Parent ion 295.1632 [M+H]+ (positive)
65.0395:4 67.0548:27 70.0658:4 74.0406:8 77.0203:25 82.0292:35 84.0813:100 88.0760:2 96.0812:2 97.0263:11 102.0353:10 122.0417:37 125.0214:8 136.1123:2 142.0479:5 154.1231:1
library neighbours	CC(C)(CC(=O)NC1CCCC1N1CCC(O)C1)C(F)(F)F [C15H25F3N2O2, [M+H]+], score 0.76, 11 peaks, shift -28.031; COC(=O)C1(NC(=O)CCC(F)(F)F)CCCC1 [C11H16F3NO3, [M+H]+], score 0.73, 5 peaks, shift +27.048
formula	C13H21F3N2O2
fragments	122.0417 C4H6F2NO+; 84.0813 C5H10N+; 82.0292 C4H4NO+
smiles	O=C(CCC(F)(F)F)NC1CCCC1N1CCC(O)C1
instrument	Bruker timsTOF Pro 2
collision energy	60 eV
ccs	162.7
